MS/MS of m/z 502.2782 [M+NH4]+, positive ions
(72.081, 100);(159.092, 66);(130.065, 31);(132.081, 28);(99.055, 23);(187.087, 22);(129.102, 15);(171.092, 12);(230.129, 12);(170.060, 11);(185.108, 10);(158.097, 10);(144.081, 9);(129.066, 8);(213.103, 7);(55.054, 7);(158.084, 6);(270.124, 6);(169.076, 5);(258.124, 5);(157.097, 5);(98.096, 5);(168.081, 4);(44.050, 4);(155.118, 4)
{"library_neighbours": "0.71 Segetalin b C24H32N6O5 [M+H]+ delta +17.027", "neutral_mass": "484.2434", "formula": "C24H32N6O5", "fragments": "159.092 C10H11N2+, 132.081 C9H10N+, 130.065 C9H8N+, 72.081 C4H10N+", "diagnostic_ions": "159.092 = tryptophan immonium, 130.065 = indolylmethyl (quinolinium), 72.081 = valine immonium", "rdbe": "12", "class": "Organic acids and derivatives > Carboxylic acids and derivatives > Amino acids, peptides, and analogues", "name": "9-(1H-indol-3-ylmethyl)-6,12-dimethyl-3-propan-2-yl-1,4,7,10,13-pentazacyclopentadecane-2,5,8,11,14-pentone", "smiles": "CC1NC(=O)CNC(=O)C(C(C)C)NC(=O)C(C)NC(=O)C(Cc2c[nH]c3ccccc23)NC1=O", "instrument": "Orbitrap ID-X", "collision_energy": "NCE 60%"}
